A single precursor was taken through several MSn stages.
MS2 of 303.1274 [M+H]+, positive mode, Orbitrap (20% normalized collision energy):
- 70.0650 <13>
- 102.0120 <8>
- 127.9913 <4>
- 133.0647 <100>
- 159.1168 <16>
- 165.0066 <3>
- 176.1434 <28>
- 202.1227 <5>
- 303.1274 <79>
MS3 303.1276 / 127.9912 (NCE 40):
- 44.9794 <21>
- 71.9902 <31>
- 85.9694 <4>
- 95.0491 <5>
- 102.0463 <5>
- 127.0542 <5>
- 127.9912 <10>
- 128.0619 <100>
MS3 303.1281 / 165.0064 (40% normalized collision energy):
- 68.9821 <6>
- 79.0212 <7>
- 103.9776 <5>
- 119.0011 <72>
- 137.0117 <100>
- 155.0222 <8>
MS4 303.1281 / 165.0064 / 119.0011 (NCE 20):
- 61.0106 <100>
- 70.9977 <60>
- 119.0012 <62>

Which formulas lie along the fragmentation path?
C15H19N4OS+, minus C12H17N gives C3H2N3OS+
1. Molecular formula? C15H18N4OS
2. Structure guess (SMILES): Cc1ccc(C)c(C2CCCN2C(=O)Nc2cnns2)c1
